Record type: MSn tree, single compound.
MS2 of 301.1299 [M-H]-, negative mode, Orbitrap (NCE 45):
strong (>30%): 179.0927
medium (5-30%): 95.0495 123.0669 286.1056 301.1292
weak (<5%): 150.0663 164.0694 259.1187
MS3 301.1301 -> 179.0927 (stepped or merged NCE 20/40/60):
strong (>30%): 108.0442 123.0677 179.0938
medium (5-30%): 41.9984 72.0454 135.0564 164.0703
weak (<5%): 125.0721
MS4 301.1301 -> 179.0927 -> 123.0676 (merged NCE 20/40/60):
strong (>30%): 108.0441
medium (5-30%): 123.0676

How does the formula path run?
C15H17N4O3- -(C7H6O2)-> C8H11N4O- -(C3H4O)-> C5H7N4-
{"formula": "C15H18N4O3", "smiles": "Cc1cc(C(=O)Nc2nn(C)c3c2CC(C)C(=O)N3)c(C)o1"}
